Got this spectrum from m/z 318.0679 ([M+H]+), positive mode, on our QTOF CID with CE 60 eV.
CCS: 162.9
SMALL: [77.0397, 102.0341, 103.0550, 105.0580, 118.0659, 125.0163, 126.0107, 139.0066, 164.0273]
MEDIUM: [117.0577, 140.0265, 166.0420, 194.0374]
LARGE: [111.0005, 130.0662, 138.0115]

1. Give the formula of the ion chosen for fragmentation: C12H17ClN3O3S+
2. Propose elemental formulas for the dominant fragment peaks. 194.0374 C10H9ClNO+; 166.0420 C9H9ClN+; 140.0265 C7H7ClN+; 130.0662 C9H8N+; 125.0163 C5H5N2S+; 117.0577 C8H7N+; 111.0005 C4H3N2S+; 77.0397 C6H5+
3. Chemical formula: C12H16ClN3O3S
4. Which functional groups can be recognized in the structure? lactam, sulfonamide, benzene ring, aryl chloride
5. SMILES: CN(C)S(=O)(=O)NC1CC(=O)N(c2ccccc2Cl)C1
